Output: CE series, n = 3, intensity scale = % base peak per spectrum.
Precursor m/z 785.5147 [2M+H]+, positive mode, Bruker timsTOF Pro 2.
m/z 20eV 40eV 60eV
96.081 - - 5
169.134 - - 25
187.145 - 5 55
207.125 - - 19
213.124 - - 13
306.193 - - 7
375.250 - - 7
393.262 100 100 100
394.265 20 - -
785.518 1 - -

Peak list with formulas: 393.262 C19H33N6O3+; 213.124 C10H17N2O3+; 207.125 C10H15N4O+; 187.145 C9H19N2O2+; 169.134 C9H17N2O+. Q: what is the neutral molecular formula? C19H32N6O3. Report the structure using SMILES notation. CC(C)c1nnc2n1CC(NC(=O)N1CCCC(O)(CC(=O)N(C)C)C1)CC2.
